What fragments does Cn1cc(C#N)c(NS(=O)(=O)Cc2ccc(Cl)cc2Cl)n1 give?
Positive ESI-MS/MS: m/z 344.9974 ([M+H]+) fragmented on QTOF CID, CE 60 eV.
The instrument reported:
158.976, 100
123.000, 27
124.007, 13
89.039, 8
99.000, 6
132.961, 5
135.067, 5
108.056, 2
Collision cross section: 167.8
